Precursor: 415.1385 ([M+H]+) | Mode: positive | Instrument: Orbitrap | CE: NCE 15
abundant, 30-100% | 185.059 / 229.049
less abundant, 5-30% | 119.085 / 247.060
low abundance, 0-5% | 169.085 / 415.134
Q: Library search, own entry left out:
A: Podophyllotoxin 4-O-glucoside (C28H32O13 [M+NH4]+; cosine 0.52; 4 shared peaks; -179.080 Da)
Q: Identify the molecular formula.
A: C22H22O8
Q: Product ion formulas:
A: 247.060 C13H11O5+; 229.049 C13H9O4+; 185.059 C12H9O2+; 169.085 C9H13O3+
Q: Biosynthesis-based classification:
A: Shikimates and Phenylpropanoids; Lignans; Arylnaphthalene and aryltetralin lignans
Q: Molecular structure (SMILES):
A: c1(OC)c(OC)cc(C2c3cc4c(cc3C(O)C3COC(=O)C23)OCO4)cc1OC
Q: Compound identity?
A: (-)-epipodophyllotoxin
